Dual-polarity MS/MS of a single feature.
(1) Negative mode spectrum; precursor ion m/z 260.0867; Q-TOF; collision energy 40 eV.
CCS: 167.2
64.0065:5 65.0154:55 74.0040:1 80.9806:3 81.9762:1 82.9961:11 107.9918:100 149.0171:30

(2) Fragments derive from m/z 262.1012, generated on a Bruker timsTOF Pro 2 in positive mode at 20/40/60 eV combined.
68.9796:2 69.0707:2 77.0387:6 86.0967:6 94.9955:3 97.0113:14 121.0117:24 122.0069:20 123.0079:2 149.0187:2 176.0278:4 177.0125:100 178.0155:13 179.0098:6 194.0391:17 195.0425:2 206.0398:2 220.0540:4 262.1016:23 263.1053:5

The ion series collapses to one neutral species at 261.0940 from 260.0867 as [M-H]-, 261.0939 from 262.1012 as [M+H]+.
- Best-fit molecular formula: C13H15N3OS
- Label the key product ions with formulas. from the [M+H]+ precursor, 220.0540 C10H10N3OS+; 194.0391 C8H8N3OS+; 177.0125 C8H5N2OS+; 176.0278 C8H6N3S+; 86.0967 C5H12N+
- Annotation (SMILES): CC(NC(=O)c1cc(-c2cccs2)n[nH]1)C1CC1
